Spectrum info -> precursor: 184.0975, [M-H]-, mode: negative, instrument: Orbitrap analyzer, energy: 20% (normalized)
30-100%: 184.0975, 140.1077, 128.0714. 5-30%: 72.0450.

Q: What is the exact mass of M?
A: 185.1052
Q: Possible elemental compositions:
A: C9H15NO3 (-2.3 ppm)
Q: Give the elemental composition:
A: C9H15NO3
Q: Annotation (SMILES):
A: CCC(=O)N1CCCC(C(=O)O)C1
